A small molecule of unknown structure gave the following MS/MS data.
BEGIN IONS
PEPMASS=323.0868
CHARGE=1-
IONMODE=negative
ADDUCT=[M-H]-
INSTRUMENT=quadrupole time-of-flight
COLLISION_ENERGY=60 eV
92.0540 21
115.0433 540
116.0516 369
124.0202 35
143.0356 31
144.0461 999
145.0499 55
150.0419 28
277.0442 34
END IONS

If [M-H]- is correct, the neutral compound is 323.0868 + 1.0073 = 324.0941 Da.
Even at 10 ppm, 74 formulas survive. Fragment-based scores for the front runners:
C11H16N8S2 +0.4 ppm, 100%
C15H17FN2O3S -1.0 ppm, 100%
C18H16N2O2S +2.6 ppm, 100%
C8H14F2N8O2S +3.8 ppm, 100%
C18H16N2O2S or C11H16N8S2? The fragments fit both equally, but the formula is C18H16N2O2S (+2.6 ppm, RDBE 12).
Fragment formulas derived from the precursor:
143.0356 C9H5NO-, loss of C9H10NOS
115.0433 C8H5N-, loss of C10H10NO2S
Fragment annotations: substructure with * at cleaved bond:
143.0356 *c1cc2ccccc2[nH]c1=O
Everything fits O=C(c1cc2ccccc2[nH]c1=O)N1CCCC1c1ccsc1, a C18H16N2O2S molecule.
